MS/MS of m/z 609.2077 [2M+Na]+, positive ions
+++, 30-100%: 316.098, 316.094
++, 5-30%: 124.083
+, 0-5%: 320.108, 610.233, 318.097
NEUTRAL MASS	293.1086
FORMULA	C15H19NO3S
PRECURSOR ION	C30H38N2NaO6S2+
GROUPS	amide; sulfone; benzene ring
NAME	4-(5,6,7,8-tetrahydronaphthalene-2-carbonyl)-1lambda6-thiomorpholine-1,1-dione
SMILES	O=C(c1ccc2c(c1)CCCC2)N1CCS(=O)(=O)CC1
INSTRUMENT	Bruker timsTOF Pro 2
COLLISION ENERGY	20 eV
CCS	249.5
